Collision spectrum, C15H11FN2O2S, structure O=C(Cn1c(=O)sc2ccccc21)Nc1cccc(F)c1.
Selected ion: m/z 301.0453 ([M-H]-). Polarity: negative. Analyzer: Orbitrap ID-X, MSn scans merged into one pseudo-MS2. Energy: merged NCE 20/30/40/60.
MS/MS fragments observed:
strong (>30%): 136.0224 [C7H6NS-] 134.0070 [C7H4NS-] 57.9756 164.0176 [C8H6NOS-]
medium (5-30%): 150.0015 [C7H4NOS-] 301.0457 [C15H10FN2O2S-] 257.0554 [C14H10FN2S-]
weak (<5%): 109.0118 41.9984 [CNO-] 147.0147 [C8H5NS-] 148.0098 59.9913
